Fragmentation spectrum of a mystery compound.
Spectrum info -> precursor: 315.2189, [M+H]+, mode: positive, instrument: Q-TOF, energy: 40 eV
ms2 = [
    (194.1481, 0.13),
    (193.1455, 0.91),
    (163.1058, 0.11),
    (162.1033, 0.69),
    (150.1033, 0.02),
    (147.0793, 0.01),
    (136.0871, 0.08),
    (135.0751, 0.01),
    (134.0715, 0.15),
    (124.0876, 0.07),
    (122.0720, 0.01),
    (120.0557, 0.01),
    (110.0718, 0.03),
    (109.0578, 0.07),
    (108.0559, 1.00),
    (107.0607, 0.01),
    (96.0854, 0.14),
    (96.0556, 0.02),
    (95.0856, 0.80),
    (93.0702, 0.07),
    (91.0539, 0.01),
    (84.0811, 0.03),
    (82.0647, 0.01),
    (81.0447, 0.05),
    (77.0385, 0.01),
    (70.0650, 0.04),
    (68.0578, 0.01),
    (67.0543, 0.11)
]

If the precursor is [M+H]+, then M = 315.2189 - 1.0073 = 314.2116 Da.
Accurate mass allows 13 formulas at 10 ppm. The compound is C18H26N4O (+3.1 ppm, 8 rings plus double bonds).
Assign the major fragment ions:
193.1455 C10H17N4+, loss of C8H10O
162.1033 C9H12N3+, loss of C9H15NO
136.0871 C7H10N3+, loss of C11H17NO
134.0715 C7H8N3+, loss of C11H19NO
124.0876 C6H10N3+, loss of C12H17NO
108.0559 C5H6N3+, loss of C13H21NO
95.0856 C7H11+, loss of C11H16N4O
93.0702 C7H9+, loss of C11H18N4O
67.0543 C5H7+, loss of C13H20N4O
Substructures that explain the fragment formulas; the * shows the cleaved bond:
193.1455 *N(C)C1CCN(c2cccnn2)CC1
162.1033 *C1CCN(c2cccnn2)CC1
95.0856 *C1CC=CCC1C
93.0702 *C1CC=CCC1C
Formula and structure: C18H26N4O; CC1CC=CCC1C(=O)N(C)C1CCN(c2cccnn2)CC1
